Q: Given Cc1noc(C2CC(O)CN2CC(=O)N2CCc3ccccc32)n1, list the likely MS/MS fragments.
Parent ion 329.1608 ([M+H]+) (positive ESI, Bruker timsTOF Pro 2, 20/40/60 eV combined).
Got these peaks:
30-100%: m/z 80.0495 [C5H6N+],245.1293 [C14H17N2O2+]
5-30%: m/z 100.0759 [C5H10NO+],132.0813 [C9H10N+],182.0930 [C8H12N3O2+],227.1184 [C14H15N2O+]
0-5%: m/z 98.0602 [C5H8NO+],117.0574 [C8H7N+],118.0650 [C8H8N+],141.0662 [C6H9N2O2+],329.1603 [C17H21N4O3+]
